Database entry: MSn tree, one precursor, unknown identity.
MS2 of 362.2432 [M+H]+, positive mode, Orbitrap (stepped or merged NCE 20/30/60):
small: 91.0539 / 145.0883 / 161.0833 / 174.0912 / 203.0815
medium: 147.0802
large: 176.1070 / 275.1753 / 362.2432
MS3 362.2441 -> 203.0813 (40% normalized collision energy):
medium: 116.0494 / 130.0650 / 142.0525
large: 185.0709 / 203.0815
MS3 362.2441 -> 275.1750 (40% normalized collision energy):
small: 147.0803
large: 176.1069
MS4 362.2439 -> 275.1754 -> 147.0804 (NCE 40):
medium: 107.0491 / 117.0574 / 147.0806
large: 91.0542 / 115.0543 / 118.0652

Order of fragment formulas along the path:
C20H32N3O3+ -(C9H21NO)-> C11H11N2O2+
C20H32N3O3+ -(C4H9NO)-> C16H23N2O2+ -(C6H12N2O)-> C10H11O+
Question: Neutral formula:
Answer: C20H31N3O3
Question: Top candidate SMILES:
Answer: COc1cccc2c1CCN(CC(=O)NCC(C)(C)N1CCOCC1)C2
